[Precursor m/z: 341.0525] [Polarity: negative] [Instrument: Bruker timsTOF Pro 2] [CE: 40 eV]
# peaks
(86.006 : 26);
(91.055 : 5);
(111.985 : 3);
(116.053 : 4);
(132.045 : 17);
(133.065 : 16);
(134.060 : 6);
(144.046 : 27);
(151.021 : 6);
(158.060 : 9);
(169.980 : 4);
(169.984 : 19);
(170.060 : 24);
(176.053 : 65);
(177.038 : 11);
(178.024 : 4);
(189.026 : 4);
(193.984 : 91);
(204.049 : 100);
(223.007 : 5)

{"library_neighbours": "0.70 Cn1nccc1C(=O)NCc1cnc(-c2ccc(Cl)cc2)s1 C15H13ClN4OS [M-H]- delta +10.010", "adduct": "[M-H]-", "candidate_formulas": "C18H15ClN2OS (+1.2 ppm), C10H11ClN8O4 (+1.7 ppm), C16H20ClO2PS (-3.6 ppm), C10H19ClF3O5P (-3.8 ppm), C15H13ClF2N2O3 (+4.4 ppm); 119 CHNOPSFCl formulas within 10 ppm", "formula": "C18H15ClN2OS", "groups": "amide; benzene ring; thiazole; aryl chloride", "smiles": "c1(CNC(=O)c2ccccc2C)cnc(-c2ccc(Cl)cc2)s1"}
